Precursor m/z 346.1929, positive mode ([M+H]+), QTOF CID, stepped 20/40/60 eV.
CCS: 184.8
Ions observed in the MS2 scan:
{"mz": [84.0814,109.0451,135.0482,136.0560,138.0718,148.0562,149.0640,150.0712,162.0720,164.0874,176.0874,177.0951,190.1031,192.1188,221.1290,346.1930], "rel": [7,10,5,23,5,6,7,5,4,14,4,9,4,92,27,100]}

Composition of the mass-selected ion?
C19H25FN3O2+
Determine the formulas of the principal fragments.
221.1290 C12H17N2O2+, 192.1188 C12H15FN+, 164.0874 C10H11FN+, 136.0560 C8H7FN+, 109.0451 C7H6F+
Hallmark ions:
109.0451 = fluorobenzyl, 84.0814 = tetrahydropyridinium (piperidine type)
Determine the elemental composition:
C19H24FN3O2
What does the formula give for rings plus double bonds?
9
Which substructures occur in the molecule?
amide; aniline nitrogen; benzene ring; piperidine; aryl fluoride
Identify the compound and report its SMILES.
Cc1cc(F)ccc1N1CCCC(NC(=O)Cc2c(C)noc2C)C1
